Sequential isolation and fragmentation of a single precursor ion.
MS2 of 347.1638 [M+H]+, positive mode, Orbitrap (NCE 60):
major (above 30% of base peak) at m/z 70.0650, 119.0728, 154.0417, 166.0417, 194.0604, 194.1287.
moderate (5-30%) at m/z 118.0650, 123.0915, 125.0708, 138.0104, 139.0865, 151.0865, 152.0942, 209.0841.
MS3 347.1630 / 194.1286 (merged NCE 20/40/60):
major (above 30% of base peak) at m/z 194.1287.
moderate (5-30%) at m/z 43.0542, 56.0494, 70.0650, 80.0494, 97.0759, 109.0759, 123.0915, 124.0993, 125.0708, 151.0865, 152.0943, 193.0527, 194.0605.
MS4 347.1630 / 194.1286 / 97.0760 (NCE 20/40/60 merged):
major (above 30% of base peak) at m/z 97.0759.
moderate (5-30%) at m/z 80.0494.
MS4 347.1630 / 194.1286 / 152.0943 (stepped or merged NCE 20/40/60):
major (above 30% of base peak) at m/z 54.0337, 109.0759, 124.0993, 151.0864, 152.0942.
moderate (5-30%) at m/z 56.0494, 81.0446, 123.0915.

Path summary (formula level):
C18H24ClN4O+, minus C8H8ClN gives C10H16N3O+, minus C5H7NO gives C5H9N2+
C18H24ClN4O+, minus C8H8ClN gives C10H16N3O+, minus C2H4N gives C8H12N2O+
Empirical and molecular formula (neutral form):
C18H23ClN4O
Structure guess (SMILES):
CC(C)c1nc(=O)cc(CN2CCN(c3ccccc3Cl)CC2)[nH]1
